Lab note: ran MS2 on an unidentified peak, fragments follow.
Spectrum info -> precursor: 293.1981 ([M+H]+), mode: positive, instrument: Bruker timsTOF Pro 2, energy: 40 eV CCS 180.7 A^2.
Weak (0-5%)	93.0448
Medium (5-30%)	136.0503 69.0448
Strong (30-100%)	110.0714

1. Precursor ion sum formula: C15H25N4O2+
2. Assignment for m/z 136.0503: C6H6N3O+
3. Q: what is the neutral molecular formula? C15H24N4O2
4. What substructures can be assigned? urea, pyrimidine
5. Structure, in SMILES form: Cc1nccc(NC(=O)NCC2CCOC2C(C)(C)C)n1
